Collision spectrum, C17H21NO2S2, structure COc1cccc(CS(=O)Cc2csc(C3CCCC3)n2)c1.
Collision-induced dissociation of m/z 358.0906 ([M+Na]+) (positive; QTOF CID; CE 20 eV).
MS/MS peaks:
intense, > 30 % | 237.025 [C9H12NNaOS2+]	358.091 [C17H21NNaO2S2+]
moderate, 5–30 % | 192.022 [C8H9NaO2S+]	239.022
faint, ≤ 5 % | 189.060
CCS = 179.6
